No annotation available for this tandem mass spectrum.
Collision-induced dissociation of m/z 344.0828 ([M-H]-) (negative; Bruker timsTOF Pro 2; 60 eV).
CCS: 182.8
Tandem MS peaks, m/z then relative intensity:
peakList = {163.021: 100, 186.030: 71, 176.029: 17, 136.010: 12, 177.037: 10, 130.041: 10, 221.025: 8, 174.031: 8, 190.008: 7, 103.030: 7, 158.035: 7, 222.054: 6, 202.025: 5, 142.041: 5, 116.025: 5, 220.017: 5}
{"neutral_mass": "345.0896", "precursor_ion": "C15H14N5O3S-", "formula": "C15H15N5O3S", "rdbe": "11", "groups": "ester; methoxy; thioether; pyridine; pyrazole; pyrimidine", "smiles": "COC(=O)c1cc(C)nc2nc(SCc3cnn(C)c3)[nH]c(=O)c12"}
